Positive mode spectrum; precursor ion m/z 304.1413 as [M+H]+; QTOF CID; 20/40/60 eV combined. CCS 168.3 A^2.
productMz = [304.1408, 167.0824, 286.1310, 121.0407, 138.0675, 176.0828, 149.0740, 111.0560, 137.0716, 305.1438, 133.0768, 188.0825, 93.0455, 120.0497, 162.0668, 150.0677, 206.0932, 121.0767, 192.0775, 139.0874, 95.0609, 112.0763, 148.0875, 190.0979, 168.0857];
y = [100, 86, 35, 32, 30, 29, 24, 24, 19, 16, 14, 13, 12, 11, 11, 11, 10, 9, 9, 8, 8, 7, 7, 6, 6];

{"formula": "C14H17N5O3", "fragments": "286.1310 C14H16N5O2+, 176.0828 C9H10N3O+, 167.0824 C8H11N2O2+, 138.0675 C6H8N3O+, 121.0407 C6H5N2O+", "smiles": "Cc1ccc(C(=O)NC2COCC2Oc2cnn(C)c2)nn1"}
